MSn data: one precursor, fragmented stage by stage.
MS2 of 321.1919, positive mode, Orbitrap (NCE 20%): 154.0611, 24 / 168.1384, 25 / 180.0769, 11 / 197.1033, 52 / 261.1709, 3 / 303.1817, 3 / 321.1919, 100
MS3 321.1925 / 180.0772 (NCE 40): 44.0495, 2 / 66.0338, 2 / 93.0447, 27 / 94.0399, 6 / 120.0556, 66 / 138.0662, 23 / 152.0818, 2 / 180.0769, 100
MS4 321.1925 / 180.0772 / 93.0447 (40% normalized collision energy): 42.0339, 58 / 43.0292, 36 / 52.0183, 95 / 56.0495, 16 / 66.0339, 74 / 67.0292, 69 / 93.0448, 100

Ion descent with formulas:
C16H25N4O3+, minus C8H15NO gives C8H10N3O2+, minus C3H5NO2 gives C5H5N2+
1. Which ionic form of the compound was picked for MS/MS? [M+H]+
2. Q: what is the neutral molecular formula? C16H24N4O3
3. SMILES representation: COC(=O)c1nccc(NCCNC(=O)CC2CCCCC2)n1
